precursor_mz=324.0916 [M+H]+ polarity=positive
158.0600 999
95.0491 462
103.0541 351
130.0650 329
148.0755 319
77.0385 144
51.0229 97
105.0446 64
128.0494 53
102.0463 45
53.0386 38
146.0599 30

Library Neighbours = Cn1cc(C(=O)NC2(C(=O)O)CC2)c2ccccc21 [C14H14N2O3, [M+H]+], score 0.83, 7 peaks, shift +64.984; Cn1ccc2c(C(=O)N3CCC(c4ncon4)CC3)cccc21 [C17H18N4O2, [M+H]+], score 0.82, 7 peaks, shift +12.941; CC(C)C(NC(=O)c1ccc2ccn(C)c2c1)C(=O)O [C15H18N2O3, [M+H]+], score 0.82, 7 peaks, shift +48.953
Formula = C16H13N5OS
Smiles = Cn1ccc2c(C(=O)Nc3cn[nH]c3-c3nccs3)cccc21
Instrument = Orbitrap ID-X, MSn scans merged into one pseudo-MS2
Collision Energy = NCE 20/30/40/60 merged
